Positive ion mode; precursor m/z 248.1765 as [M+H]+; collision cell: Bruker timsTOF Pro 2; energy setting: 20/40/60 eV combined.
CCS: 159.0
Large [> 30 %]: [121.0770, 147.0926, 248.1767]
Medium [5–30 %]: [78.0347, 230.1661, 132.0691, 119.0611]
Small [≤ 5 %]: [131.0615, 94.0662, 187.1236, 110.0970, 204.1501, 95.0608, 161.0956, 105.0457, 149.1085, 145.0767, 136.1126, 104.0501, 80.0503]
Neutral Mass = 247.1685
Precursor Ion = C14H22N3O+
Fragments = 147.0926 C9H11N2+; 121.0770 C7H9N2+; 78.0347 C5H4N+
Formula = C14H21N3O
Rdbe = 6
Groups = alcohol; tertiary amine; pyridine; piperazine
Smiles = C1CN(CC(O)C2CC2)CCN1c1ccccn1
